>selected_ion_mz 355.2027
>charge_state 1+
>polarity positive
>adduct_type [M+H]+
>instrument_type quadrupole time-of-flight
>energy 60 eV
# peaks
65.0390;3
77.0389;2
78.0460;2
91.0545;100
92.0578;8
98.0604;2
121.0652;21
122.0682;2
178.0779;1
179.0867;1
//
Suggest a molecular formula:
C21H26N2O3
Identify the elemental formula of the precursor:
C21H27N2O3+
What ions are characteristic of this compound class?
121.0652 = methoxybenzyl, 91.0545 = benzyl/tropylium, 77.0389 = phenyl
Functional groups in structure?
amide; methoxy; tertiary amine; benzene ring; morpholine
Output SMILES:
COc1ccc(CC(=O)NCC2CN(Cc3ccccc3)CCO2)cc1
